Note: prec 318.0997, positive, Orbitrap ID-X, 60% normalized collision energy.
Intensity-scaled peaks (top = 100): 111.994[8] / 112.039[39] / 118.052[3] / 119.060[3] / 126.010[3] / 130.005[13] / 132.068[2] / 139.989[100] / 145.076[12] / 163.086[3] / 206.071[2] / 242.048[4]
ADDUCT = [M+H]+
NEUTRAL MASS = 317.0931
FORMULA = C16H16ClN3O2
RDBE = 10
GROUPS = amide; aniline nitrogen; benzene ring; pyridine; morpholine; aryl chloride
SMILES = O=C(Nc1ccccc1N1CCOCC1)c1cccnc1Cl
